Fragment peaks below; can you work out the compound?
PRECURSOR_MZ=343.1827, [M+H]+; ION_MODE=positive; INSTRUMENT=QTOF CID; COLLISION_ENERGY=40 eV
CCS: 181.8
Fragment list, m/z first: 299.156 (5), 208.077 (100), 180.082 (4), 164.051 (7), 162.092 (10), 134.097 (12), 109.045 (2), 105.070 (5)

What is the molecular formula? C20H23FN2O2
Identify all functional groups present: amide, aniline nitrogen, benzene ring, morpholine, aryl fluoride
Structural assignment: c1(N2CCOCC2)ccc(C(=O)N(C)c2cccc(C)c2C)cc1F
